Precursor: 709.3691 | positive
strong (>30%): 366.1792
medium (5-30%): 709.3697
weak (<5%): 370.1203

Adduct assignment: [2M+Na]+. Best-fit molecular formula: C19H25N3O3. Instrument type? Bruker timsTOF Pro 2. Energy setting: 20 eV. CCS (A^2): 266.2.
